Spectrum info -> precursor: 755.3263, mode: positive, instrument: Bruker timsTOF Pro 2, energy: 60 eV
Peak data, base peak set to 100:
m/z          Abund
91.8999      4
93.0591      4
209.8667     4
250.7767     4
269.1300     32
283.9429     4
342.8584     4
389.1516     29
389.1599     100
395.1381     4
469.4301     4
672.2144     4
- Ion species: [2M+Na]+
- Molecular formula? C20H22N4O3
- Connectivity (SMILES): CCc1nnc(C2CC(O)CN2C(=O)c2cc3cc(C)ccc3nc2C)o1
